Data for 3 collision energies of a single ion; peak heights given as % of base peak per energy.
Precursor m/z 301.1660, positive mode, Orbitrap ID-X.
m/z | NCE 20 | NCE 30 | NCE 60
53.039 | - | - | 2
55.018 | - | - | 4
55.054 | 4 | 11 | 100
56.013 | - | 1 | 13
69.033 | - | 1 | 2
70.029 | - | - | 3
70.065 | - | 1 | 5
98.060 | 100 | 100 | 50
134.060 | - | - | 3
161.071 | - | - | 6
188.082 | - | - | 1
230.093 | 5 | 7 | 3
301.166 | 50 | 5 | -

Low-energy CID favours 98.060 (C5H8NO+), whereas high-energy CID favours 55.054 (C4H7+).
{"adduct": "[M+H]+", "formula": "C16H20N4O2", "smiles": "O=C(N1CCCC1)N1CCN(c2nc3ccccc3o2)CC1"}
